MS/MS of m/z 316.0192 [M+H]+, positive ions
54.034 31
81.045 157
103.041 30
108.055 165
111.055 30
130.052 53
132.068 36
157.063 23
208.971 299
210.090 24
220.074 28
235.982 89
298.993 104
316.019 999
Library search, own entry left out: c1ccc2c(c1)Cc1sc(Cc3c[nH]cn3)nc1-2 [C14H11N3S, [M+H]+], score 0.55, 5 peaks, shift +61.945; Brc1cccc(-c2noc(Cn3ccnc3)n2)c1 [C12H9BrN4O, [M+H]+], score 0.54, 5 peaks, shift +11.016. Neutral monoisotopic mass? 315.0120. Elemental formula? C13H10BrN5. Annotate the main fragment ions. 298.993 C13H8BrN4+; 235.982 C9H7BrN3+; 208.971 C8H6BrN2+; 130.052 C8H6N2+; 108.055 C5H6N3+; 81.045 C4H5N2+. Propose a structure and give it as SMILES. Brc1ccc2ncnc(NCc3ncccn3)c2c1. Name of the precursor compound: 6-bromo-N-[(pyrimidin-2-yl)methyl]quinazolin-4-amine. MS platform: Orbitrap ID-X, MSn scans merged into one pseudo-MS2. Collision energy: merged NCE 15/20/40/45/60.
